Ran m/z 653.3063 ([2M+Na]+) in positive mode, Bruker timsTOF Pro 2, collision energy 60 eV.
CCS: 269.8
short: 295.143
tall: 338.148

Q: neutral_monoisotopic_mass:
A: 315.1583
Q: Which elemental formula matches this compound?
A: C17H21N3O3
Q: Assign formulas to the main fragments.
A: 338.148 C17H21N3NaO3+
Q: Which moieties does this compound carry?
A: amide, benzene ring
Q: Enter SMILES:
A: CC1CCCC(OCC(=O)Nc2cccc(-c3nnco3)c2)C1
Q: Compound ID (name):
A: 2-[(3-methylcyclohexyl)oxy]-N-[3-(1,3,4-oxadiazol-2-yl)phenyl]acetamide
